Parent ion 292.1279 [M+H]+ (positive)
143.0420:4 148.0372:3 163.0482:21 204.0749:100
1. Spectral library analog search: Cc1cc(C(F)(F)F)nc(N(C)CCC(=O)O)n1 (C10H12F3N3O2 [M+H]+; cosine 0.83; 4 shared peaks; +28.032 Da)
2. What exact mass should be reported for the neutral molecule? 291.1195
3. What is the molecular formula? C12H16F3N3O2
4. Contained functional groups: ester; pyrimidine; trifluoromethyl
5. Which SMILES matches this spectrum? CC(C)OC(=O)C(C)N(C)c1nccc(C(F)(F)F)n1
6. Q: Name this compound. propan-2-yl 2-{methyl[4-(trifluoromethyl)pyrimidin-2-yl]amino}propanoate
7. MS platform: Bruker timsTOF Pro 2
8. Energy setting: 40 eV
